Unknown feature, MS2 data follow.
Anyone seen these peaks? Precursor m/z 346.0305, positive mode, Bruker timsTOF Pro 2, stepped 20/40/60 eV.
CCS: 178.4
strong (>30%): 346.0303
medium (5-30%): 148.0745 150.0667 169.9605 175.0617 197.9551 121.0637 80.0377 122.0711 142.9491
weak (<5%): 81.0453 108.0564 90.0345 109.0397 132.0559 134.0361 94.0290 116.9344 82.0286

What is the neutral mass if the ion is [M+H]+? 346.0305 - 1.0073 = 345.0232 Da.
Allowing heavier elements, C14H12BrN5O fits at +2.0 ppm (RDBE 11).
Taking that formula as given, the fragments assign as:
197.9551 C7H5BrNO+, loss of C7H8N4
175.0617 C8H7N4O+, loss of C6H6BrN
169.9605 C6H5BrN+, loss of C8H8N4O
Structural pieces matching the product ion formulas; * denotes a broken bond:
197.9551 *C(=O)c1cncc(Br)c1C
175.0617 *C(=O)Nc1ccc2nc(C)nn2c1
169.9605 *c1cncc(Br)c1C
Thus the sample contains 5-bromo-4-methyl-N-{2-methyl-[1,2,4]triazolo[1,5-a]pyridin-6-yl}pyridine-3-carboxamide (C14H12BrN5O), drawn as Cc1nc2ccc(NC(=O)c3cncc(Br)c3C)cn2n1.
